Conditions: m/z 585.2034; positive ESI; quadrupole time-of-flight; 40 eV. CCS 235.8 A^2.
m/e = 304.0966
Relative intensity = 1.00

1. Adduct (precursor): [2M+Na]+
2. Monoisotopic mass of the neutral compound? 281.1077
3. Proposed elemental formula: C15H12FN5
4. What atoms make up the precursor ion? C30H24F2N10Na+
